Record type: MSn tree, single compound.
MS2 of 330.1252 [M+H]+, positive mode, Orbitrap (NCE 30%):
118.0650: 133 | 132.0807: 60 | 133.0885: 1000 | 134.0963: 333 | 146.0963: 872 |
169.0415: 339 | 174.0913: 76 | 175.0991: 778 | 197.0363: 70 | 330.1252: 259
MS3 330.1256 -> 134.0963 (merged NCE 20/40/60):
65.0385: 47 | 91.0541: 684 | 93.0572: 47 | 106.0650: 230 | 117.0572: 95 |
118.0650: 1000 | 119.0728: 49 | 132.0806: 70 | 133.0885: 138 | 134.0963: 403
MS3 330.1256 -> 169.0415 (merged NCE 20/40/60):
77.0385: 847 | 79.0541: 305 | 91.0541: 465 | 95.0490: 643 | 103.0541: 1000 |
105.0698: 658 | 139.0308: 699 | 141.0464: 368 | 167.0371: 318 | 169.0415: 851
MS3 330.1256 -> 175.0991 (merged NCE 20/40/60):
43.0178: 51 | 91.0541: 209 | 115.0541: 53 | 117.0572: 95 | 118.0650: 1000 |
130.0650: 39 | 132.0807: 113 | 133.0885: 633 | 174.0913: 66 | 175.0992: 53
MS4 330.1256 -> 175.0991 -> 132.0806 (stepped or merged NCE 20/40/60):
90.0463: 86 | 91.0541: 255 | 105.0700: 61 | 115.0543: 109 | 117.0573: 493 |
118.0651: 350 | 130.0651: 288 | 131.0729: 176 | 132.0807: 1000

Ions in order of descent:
C19H21ClNO2+ -(C10H9ClO2)-> C9H12N+
C19H21ClNO2+ -(C10H11NO)-> C9H10ClO+
C19H21ClNO2+ -(C8H8ClO)-> C11H13NO+ -(C2H3O)-> C9H10N+
Formula: C19H20ClNO2
Smiles: Cc1cc(OCC(=O)N2c3ccccc3CC2C)cc(C)c1Cl
